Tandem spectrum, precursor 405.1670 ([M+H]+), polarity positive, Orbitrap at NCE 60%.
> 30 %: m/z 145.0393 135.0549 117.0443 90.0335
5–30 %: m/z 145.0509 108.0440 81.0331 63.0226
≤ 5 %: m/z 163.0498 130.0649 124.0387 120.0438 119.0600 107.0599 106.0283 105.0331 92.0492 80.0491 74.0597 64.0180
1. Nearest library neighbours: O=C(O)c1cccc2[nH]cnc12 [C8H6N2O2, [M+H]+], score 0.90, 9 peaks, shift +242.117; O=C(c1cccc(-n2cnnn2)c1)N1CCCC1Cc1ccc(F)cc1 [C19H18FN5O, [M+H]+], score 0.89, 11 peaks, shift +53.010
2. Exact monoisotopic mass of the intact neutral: 404.1597
3. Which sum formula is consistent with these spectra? C21H20N6O3
4. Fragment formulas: 145.0509 C7H5N4+; 135.0549 C7H7N2O+; 90.0335 C6H4N+
5. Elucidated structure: O=C1COCC(CC2CN(C(=O)c3cccc(-n4cnnn4)c3)c3ccccc32)N1
